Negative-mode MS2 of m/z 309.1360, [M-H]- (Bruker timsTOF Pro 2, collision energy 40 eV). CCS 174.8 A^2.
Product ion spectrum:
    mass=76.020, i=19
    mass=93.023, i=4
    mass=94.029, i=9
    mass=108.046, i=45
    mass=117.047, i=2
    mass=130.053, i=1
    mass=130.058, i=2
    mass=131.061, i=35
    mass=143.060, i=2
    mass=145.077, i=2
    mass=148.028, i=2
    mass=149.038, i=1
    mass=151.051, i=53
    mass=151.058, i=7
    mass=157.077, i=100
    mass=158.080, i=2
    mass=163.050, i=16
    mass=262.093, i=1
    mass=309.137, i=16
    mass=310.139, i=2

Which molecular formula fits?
C17H18N4O2
Name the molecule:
N-[3-(1H-1,3-benzodiazol-2-yl)propyl]-6-methoxypyridine-3-carboxamide
In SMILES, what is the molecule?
COc1ccc(C(=O)NCCCc2nc3ccccc3[nH]2)cn1
